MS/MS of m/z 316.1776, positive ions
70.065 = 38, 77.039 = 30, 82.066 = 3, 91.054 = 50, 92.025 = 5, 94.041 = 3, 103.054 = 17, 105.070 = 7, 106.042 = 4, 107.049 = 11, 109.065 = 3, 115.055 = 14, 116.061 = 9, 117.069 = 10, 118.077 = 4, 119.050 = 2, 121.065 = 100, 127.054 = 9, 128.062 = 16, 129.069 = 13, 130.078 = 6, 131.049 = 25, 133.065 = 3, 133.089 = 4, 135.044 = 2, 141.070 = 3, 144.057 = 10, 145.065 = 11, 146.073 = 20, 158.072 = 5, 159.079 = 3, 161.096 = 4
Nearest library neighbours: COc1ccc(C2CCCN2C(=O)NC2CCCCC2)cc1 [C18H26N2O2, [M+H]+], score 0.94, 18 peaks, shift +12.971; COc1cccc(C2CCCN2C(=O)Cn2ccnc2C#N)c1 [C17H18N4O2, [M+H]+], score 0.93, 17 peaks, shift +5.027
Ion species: [M+H]+
Monoisotopic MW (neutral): 315.1695
Which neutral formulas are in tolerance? C16H21N5O2 (+2.5 ppm), C11H27FN3O4P (-6.3 ppm), C11H19F2N9 (-9.0 ppm); 23 CHNOPSFCl formulas within 10 ppm
Which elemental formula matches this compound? C16H21N5O2
Formula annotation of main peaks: 131.049 C9H7O+, 121.065 C8H9O+, 91.054 C7H7+, 77.039 C6H5+, 70.065 C4H8N+
Which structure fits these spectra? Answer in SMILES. CCc1nnnn1CC(=O)N1CCCC1c1ccc(OC)cc1
Instrument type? Bruker timsTOF Pro 2
Collision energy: 60 eV
Collision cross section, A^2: 177.5
